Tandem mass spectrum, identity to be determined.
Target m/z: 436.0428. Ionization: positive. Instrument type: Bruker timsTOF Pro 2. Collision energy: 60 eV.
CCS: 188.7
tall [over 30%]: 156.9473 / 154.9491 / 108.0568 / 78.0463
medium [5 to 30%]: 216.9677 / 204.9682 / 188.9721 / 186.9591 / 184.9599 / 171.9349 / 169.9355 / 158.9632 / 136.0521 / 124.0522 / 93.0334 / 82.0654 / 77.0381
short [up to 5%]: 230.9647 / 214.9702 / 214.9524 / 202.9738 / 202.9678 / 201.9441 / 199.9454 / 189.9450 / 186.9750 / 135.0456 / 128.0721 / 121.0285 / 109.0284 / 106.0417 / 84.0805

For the [M+H]+ case the neutral comes to 436.0428 - 1.0073 = 435.0355 Da.
Allowing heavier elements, C16H22BrNO6S fits at +0.9 ppm (RDBE 6).
Interpreting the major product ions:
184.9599 C7H6BrO+, loss of C9H17NO5S
169.9355 C6H3BrO+, loss of C10H20NO5S
154.9491 C6H4Br+, loss of C10H19NO6S
136.0521 C8H8O2+, loss of C8H15BrNO4S
124.0522 C7H8O2+, loss of C9H15BrNO4S
108.0568 C7H8O+, loss of C9H15BrNO5S
82.0654 C5H8N+, loss of C11H15BrO6S
78.0463 C6H6+, loss of C10H17BrNO6S
77.0381 C6H5+, loss of C10H18BrNO6S; phenyl
Suggested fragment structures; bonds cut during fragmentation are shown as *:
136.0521 *c1cc(OC)c(*)cc1OC
82.0654 *C1CCN(*)CC1
Identity: ethyl 1-(4-bromo-2,5-dimethoxybenzenesulfonyl)piperidine-4-carboxylate, C16H22BrNO6S, structure CCOC(=O)C1CCN(S(=O)(=O)c2cc(OC)c(Br)cc2OC)CC1.
